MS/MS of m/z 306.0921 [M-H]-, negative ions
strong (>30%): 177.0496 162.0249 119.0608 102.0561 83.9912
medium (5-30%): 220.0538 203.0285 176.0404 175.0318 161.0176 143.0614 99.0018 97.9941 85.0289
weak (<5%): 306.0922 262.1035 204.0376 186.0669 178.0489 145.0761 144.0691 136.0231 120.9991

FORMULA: C14H17N3O3S
FRAGMENTS: 220.0538 C10H10N3OS-; 203.0285 C10H7N2OS-; 177.0496 C9H9N2S-; 161.0176 C8H5N2S-; 119.0608 C7H7N2-; 102.0561 C4H8NO2-; 85.0289 C4H5O2-; 83.9912 C3H2NS-
RDBE: 8
SMILES: Cc1cc(C(=O)NC(C)(C)C(=O)O)c(C)n1-c1nccs1
INSTRUMENT: Bruker timsTOF Pro 2
COLLISION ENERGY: 40 eV
CCS: 182.0
